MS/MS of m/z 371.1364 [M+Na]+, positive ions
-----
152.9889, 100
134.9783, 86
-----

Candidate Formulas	C21H20N2O3 (-0.6 ppm), C18H24ClF3O (+1.2 ppm), C14H25F4O3P (-1.6 ppm), C21H23ClF2 (+4.4 ppm); 31 CHNOPSFCl formulas within 5 ppm
Formula	C21H20N2O3
Instrument	Orbitrap ID-X
Collision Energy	60% (normalized)
